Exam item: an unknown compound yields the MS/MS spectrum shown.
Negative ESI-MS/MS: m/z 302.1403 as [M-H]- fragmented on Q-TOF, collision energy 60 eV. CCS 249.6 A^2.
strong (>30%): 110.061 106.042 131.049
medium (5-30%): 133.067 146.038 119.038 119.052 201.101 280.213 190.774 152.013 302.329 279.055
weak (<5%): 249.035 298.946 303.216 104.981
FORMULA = C17H21NO4
SMILES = COc1ccccc1CC(CNC(=O)C1CC=CC1)C(=O)O
NAME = 3-[(cyclopent-3-en-1-yl)formamido]-2-[(2-methoxyphenyl)methyl]propanoic acid
